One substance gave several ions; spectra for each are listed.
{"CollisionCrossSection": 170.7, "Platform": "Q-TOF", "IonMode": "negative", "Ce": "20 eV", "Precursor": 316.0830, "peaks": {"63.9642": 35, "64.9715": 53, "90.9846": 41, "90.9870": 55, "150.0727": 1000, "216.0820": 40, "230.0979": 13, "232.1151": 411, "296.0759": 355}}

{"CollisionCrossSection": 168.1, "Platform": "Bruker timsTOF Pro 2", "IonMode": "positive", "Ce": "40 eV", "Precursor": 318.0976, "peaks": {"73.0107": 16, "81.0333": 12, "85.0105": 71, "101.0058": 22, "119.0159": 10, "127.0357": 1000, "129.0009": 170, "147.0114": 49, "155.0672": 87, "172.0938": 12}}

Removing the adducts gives 317.0903 from 316.0830 as [M-H]-, 317.0903 from 318.0976 as [M+H]+.
FORMULA	C14H17F2NO3S
FRAGMENTS	from the [M-H]- precursor, 296.0759 C14H15FNO3S-; 216.0820 C13H11FNO-; 150.0727 C9H9FN-; 90.9870 C2H3O2S-; 64.9715 HO2S-
SMILES	CC(CNC(=O)C1CCS(=O)(=O)C1)c1ccc(F)cc1F
